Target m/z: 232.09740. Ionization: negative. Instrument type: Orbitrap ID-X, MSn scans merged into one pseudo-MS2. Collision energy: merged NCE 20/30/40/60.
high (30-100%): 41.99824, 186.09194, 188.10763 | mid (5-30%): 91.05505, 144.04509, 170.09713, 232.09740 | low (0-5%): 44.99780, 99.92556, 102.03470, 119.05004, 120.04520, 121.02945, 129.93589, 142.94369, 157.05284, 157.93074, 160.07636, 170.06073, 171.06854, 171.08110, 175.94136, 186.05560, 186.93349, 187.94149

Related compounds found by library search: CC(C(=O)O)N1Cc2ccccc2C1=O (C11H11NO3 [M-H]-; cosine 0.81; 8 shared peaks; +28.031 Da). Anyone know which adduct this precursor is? [M-H]-. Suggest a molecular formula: C13H15NO3. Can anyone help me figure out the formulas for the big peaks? 188.10763 C12H14NO-; 186.09194 C12H12NO-; 171.08110 C12H11O-; 170.09713 C12H12N-; 144.04509 C9H6NO-; 91.05505 C7H7-; 41.99824 CNO-. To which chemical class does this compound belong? Organic acids and derivatives / Carboxylic acids and derivatives. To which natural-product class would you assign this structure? Alkaloids; Pseudoalkaloids. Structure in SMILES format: CC(C)C(C(=O)O)N1Cc2ccccc2C1=O. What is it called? (2R)-3-methyl-2-(1-oxo-2,3-dihydro-1H-isoindol-2-yl)butanoic acid. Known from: Hericium erinaceus.
